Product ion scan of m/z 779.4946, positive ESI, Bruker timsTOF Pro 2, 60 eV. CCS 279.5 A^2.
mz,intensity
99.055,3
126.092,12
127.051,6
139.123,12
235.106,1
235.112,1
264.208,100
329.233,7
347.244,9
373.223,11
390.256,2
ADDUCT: [2M+H]+
FORMULA: C20H31N5O3
FRAGMENTS: 373.223 C20H29N4O3+; 347.244 C19H31N4O2+; 264.208 C15H26N3O+; 139.123 C8H15N2+; 126.092 C7H12NO+
SMILES: NC(=O)NC1(C(=O)N2CCCC(Cc3nc(C4CCCCCC4)no3)C2)CC1
